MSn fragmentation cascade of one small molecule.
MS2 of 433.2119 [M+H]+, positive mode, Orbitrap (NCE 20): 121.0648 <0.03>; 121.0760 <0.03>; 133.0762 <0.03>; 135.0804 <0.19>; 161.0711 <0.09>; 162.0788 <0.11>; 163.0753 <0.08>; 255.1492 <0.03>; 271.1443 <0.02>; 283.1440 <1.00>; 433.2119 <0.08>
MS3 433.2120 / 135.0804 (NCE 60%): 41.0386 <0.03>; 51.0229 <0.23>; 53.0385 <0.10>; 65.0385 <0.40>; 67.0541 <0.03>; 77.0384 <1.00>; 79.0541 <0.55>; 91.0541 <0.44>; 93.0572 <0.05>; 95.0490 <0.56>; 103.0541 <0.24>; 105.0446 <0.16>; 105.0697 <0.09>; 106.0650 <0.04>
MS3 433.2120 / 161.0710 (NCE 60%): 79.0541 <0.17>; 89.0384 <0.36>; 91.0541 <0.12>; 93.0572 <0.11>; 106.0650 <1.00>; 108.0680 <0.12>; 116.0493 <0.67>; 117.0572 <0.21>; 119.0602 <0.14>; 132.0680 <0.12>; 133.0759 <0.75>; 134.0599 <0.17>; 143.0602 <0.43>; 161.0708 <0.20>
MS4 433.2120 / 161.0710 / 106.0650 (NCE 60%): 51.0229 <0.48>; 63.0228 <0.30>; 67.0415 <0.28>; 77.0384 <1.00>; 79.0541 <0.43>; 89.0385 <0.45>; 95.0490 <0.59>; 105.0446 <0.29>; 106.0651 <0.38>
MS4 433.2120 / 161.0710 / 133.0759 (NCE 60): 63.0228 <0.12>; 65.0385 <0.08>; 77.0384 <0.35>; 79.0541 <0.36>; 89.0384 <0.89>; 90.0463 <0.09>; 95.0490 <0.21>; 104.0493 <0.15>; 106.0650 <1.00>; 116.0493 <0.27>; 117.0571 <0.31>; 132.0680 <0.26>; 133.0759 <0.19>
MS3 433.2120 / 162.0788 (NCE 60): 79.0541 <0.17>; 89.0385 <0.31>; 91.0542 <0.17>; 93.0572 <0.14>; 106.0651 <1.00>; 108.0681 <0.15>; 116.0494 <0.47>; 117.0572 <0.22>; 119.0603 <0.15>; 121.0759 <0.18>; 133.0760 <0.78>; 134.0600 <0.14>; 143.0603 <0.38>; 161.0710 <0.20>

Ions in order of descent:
C26H29N2O4+, minus C17H18N2O3 gives C9H11O+
C26H29N2O4+, minus C17H20O3 gives C9H9N2O+, minus C2HNO gives C7H8N+
C26H29N2O4+, minus C17H20O3 gives C9H9N2O+, minus CO gives C8H9N2+
C26H29N2O4+, minus C17H19O3 gives C9H10N2O+
formula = C26H28N2O4
smiles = Cc1cccc(C)c1OCC(=O)Nc1cccc(NC(=O)COc2c(C)cccc2C)c1
